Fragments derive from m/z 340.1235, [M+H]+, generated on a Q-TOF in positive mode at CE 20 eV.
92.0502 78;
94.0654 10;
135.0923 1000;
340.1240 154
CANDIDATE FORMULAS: C17H17N5OS (+2.5 ppm), C9H21F3N3O5P (-2.6 ppm), C17H14FN5O2 (+9.1 ppm); 64 CHNOPSFCl formulas within 10 ppm
FORMULA: C17H17N5OS
FRAGMENTS: 135.0923 C8H11N2+; 92.0502 C6H6N+
RDBE: 12
GROUPS: amide, tertiary amine, benzene ring, pyridine
SMILES: CN(Cc1cccnc1)Cc1nnc(C(=O)Nc2ccccc2)s1
